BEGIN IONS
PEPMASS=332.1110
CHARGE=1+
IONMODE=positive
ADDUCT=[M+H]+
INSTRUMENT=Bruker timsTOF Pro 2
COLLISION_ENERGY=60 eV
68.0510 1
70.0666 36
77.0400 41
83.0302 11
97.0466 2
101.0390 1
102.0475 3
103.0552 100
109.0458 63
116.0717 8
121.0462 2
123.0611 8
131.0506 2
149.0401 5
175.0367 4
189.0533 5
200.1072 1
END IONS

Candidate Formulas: C11H22ClNO8 (+1.0 ppm), C12H26ClNO3S2 (-1.6 ppm), C15H16F3NO4 (+1.8 ppm), C12H21Cl2F2N3O (+2.3 ppm), C13H16ClF2N5O (+7.8 ppm); 64 CHNOPSFCl formulas within 10 ppm
Formula: C15H16F3NO4
Precursor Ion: C15H17F3NO4+
Fragments: 189.0533 C9H8F3O+; 175.0367 C8H6F3O+; 149.0401 C9H6FO+; 116.0717 C5H10NO2+; 70.0666 C4H8N+
Diagnostic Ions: 70.0666 = pyrrolinium (proline/pyrrolidine immonium)
Smiles: OC(=O)C1CCCN1C(=O)CCc1ccccc1OC(F)(F)F
